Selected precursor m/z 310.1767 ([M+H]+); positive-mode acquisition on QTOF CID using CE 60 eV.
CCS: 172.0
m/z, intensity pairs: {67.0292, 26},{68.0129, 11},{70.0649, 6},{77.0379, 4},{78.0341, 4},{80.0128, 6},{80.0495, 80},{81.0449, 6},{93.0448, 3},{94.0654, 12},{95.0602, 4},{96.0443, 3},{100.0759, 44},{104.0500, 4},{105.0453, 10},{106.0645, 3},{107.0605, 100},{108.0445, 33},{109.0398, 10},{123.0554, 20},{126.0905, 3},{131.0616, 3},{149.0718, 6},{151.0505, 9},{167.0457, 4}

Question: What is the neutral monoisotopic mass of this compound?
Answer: 309.1689
Question: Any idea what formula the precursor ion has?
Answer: C15H24N3O4+
Question: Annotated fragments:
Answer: 107.0605 C6H7N2+; 100.0759 C5H10NO+; 80.0495 C5H6N+
Question: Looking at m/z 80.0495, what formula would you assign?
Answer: C5H6N+
Question: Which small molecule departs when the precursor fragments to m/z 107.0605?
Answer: C9H17NO4
Question: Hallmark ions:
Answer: 100.0759 = methylene-morpholinium
Question: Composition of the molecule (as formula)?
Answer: C15H23N3O4
Question: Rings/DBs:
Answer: 6
Question: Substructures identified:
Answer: amide; alcohol; tertiary amine; morpholine
Question: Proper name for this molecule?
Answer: 3-cyclopropyl-N-[1-hydroxy-3-(morpholin-4-yl)propan-2-yl]-5-methyl-1,2-oxazole-4-carboxamide
Question: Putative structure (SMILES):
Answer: Cc1onc(C2CC2)c1C(=O)NC(CO)CN1CCOCC1
